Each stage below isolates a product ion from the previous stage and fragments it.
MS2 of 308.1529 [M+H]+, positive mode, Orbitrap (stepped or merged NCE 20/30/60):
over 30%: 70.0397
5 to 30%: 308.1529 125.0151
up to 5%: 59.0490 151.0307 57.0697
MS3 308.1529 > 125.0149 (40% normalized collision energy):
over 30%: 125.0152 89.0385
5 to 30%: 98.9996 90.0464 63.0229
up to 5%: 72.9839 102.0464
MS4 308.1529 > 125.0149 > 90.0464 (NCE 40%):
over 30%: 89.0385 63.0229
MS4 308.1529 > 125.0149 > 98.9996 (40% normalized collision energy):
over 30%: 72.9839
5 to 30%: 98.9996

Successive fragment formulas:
C16H23ClN3O+ -(C9H17N3O)-> C7H6Cl+ -(Cl)-> C7H6+
C16H23ClN3O+ -(C9H17N3O)-> C7H6Cl+ -(C2H2)-> C5H4Cl+
Question: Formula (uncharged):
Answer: C16H22ClN3O
Question: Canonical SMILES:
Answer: CC(C)(C)C(O)(CCc1ccc(Cl)cc1)Cn1cncn1
Question: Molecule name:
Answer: Tebuconazole
